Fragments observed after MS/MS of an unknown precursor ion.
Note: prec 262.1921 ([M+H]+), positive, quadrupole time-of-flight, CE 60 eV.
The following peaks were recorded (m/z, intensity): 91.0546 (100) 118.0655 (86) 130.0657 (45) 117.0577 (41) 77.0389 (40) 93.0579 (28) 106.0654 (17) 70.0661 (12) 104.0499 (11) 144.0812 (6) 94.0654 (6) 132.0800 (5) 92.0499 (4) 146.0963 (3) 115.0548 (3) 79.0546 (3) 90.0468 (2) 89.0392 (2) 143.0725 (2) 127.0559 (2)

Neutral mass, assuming [M+H]+: 262.1921 - 1.0073 = 261.1848 Da.
Candidates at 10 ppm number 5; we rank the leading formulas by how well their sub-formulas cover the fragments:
C15H23N3O +2.7 ppm, 94%
C8H20FN9 +8.6 ppm, 33%
C12H24FN3O2 -1.7 ppm, 1%
C13H28NO2P -3.6 ppm, 1%
C15H23N3O is favoured by the fragmentation data (+2.7 ppm; RDBE 6).
Key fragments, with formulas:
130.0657 C9H8N+, loss of C6H16N2O
118.0655 C8H8N+, loss of C7H16N2O
117.0577 C8H7N+, loss of C7H17N2O
91.0546 C7H7+, loss of C8H17N3O
77.0389 C6H5+, loss of C9H19N3O; phenyl
Q: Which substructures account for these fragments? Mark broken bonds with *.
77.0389 *c1ccccc1
Compound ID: N-(butan-2-yl)-3-(phenylamino)pyrrolidine-1-carboxamide; molecular formula C15H23N3O; SMILES CCC(C)NC(=O)N1CCC(Nc2ccccc2)C1
